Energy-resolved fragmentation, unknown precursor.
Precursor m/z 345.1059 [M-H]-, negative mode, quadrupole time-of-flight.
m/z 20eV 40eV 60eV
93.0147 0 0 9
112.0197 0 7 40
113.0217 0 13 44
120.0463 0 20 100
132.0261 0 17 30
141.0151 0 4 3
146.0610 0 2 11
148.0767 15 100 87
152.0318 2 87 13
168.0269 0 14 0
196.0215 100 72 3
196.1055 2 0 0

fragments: 196.0215 C9H4F2NO2-, 168.0269 C8H4F2NO-, 152.0318 C8H4F2N-, 148.0767 C9H10NO-, 146.0610 C9H8NO-, 113.0217 C6H3F2-, 112.0197 C8H2N-
formula: C18H16F2N2O3
smiles: O=C(NCC(=O)N1CCCc2cccc(O)c21)c1ccc(F)c(F)c1
